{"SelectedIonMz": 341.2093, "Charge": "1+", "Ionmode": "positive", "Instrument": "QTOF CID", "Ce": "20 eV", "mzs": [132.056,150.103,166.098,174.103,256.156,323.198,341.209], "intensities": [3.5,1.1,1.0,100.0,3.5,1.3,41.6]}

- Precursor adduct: [M+H]+
- Which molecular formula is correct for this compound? C18H24N6O
- Which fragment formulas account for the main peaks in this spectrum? 174.103 C10H12N3+, 132.056 C7H6N3+
- Degrees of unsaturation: 10
- Canonical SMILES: CC(C)n1ncc2cc(CNC3CCOC3c3nccn3C)cnc21
